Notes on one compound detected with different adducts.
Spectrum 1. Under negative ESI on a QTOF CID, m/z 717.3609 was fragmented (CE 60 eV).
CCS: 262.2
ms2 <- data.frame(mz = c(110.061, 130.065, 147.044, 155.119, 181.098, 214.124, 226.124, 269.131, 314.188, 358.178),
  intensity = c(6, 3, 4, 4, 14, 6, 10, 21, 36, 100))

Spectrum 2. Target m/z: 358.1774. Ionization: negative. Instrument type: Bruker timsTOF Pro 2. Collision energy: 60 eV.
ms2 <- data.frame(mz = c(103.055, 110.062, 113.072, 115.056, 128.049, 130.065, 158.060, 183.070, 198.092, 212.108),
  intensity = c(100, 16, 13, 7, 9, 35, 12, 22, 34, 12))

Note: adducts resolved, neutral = 359.1841 from 717.3609 as [2M-H]-, 359.1847 from 358.1774 as [M-H]-.
Question: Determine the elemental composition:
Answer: C19H25N3O4
Question: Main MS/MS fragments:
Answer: from the [2M-H]- precursor, 358.178 C19H24N3O4-, 314.188 C18H24N3O2-, 269.131 C16H17N2O2-, 226.124 C15H16NO-, 181.098 C9H13N2O2-
Question: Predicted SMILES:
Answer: CN(C)C(=O)N1CCC(C(=O)N2CCc3cccc(C(=O)O)c3C2)CC1
Question: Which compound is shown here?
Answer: 2-[1-(dimethylcarbamoyl)piperidine-4-carbonyl]-1,2,3,4-tetrahydroisoquinoline-8-carboxylic acid
